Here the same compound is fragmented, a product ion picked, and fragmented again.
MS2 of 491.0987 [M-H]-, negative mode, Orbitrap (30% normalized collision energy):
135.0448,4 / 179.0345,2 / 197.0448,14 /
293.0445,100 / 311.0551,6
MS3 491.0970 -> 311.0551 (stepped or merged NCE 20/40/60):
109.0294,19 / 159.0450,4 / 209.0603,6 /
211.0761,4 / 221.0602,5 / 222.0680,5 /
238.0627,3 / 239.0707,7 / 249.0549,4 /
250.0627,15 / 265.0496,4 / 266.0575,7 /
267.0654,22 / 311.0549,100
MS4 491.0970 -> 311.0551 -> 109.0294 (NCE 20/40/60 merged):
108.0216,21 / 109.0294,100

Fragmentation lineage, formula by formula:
C26H19O10- -(C9H8O4)-> C17H11O6- -(C11H6O4)-> C6H5O2-
Formula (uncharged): C26H20O10
To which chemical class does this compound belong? Phenylpropanoids and polyketides > 2-arylbenzofuran flavonoids
Predicted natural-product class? Shikimates and Phenylpropanoids > Lignans
What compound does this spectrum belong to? Salvianolic acid C
What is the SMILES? O=C(C=Cc1ccc(O)c2oc(-c3ccc(O)c(O)c3)cc12)OC(Cc1ccc(O)c(O)c1)C(=O)O
